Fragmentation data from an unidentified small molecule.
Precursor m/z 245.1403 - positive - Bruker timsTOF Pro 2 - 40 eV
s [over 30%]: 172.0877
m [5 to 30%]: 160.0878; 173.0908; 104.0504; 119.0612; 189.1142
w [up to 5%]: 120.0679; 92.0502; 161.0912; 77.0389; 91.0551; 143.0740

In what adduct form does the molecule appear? [M+H]+. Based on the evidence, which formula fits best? C13H16N4O. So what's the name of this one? N-[2-(3-phenyl-1H-1,2,4-triazol-5-yl)ethyl]propanamide. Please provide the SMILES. CCC(=O)NCCc1nc(-c2ccccc2)n[nH]1.
